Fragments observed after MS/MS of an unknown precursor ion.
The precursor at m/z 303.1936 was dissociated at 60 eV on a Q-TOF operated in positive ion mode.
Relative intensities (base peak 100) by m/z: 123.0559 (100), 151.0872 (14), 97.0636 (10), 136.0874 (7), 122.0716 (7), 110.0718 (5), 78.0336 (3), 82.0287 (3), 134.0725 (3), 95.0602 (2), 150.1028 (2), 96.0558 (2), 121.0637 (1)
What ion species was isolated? [M+H]+
MONOISOTOPIC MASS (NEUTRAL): 302.1855
Q: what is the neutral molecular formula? C15H22N6O
RDBE: 8
Which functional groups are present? amide, pyrazole
Structure, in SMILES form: CCn1nc(C)c(C(=O)NC2CCc3nc(C)nn3C2)c1C
Which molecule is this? 1-ethyl-3,5-dimethyl-N-{2-methyl-5H,6H,7H,8H-[1,2,4]triazolo[1,5-a]pyridin-6-yl}-1H-pyrazole-4-carboxamide
